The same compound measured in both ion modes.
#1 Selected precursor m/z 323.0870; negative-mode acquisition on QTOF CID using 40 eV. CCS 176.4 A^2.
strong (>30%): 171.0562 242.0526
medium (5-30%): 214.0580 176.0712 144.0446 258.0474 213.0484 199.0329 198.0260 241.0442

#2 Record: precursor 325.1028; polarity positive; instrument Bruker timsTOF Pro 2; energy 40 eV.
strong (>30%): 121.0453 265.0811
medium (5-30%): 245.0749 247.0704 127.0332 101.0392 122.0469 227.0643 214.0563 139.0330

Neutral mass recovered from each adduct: 324.0943 from 323.0870 as [M-H]-, 324.0955 from 325.1028 as [M+H]+.
FORMULA: C15H17FN2O3S
FRAGMENTS: from the [M+H]+ precursor, 265.0811 C13H14FN2OS+, 247.0704 C13H12FN2S+, 227.0643 C13H11N2S+, 214.0563 C12H10N2S+, 121.0453 C8H6F+
SMILES: COC(C)(C(=O)Nc1nc(CCO)cs1)c1ccccc1F
NAME: 2-(2-fluorophenyl)-N-[4-(2-hydroxyethyl)-1,3-thiazol-2-yl]-2-methoxypropanamide
